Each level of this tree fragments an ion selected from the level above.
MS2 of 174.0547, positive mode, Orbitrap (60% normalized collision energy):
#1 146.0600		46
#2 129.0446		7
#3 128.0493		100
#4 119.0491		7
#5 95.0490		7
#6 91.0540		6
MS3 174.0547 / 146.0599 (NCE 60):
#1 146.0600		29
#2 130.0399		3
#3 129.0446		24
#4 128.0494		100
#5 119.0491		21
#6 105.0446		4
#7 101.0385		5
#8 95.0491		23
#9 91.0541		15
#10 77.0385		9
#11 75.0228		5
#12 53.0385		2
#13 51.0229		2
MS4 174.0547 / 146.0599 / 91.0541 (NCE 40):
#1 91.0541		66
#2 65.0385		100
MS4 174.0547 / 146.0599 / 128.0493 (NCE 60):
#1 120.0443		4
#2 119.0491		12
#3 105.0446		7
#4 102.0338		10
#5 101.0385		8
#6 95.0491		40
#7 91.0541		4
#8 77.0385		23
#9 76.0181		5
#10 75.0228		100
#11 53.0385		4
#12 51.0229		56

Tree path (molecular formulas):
C10H8NO2+, minus CO gives C9H8NO+, minus C2HNO gives C7H7+
C10H8NO2+, minus CO gives C9H8NO+, minus H2O gives C9H6N+
Q: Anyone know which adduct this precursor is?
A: [M+H]+
Q: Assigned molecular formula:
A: C10H7NO2
Q: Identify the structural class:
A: Organoheterocyclic compounds > Quinolines and derivatives > Quinoline carboxylic acids
Q: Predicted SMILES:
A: c1cccc2nc(C(=O)O)ccc12
Q: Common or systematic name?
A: Quinoline-2-carboxylic acid
